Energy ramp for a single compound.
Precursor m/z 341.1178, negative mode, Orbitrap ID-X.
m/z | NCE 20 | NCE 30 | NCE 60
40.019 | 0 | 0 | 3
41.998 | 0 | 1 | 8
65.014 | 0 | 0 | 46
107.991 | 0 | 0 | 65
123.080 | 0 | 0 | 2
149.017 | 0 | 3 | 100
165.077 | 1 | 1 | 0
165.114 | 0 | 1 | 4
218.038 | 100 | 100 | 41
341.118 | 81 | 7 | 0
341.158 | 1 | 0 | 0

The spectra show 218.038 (C10H8N3OS-) as the strongest signal at low energy, with 149.017 (C7H5N2S-) taking its place at high energy.
Q: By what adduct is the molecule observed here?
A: [M-H]-
Q: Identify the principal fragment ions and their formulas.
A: 218.038 C10H8N3OS-; 149.017 C7H5N2S-; 65.014 C3HN2-
Q: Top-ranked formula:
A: C16H18N6OS
Q: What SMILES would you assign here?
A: CC(C)c1nnc2n1CCN(C(=O)c1cc(-c3cccs3)[nH]n1)C2
Q: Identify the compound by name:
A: 5-[3-(PROPAN-2-YL)-5H,6H,7H,8H-[1,2,4]TRIAZOLO[4,3-A]PYRAZINE-7-CARBONYL]-3-(THIOPHEN-2-YL)-1H-PYRAZOLE
